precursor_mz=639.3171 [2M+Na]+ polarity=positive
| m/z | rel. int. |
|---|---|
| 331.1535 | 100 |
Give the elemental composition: C18H20N4O. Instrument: Bruker timsTOF Pro 2. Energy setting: 40 eV. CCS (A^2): 248.5.
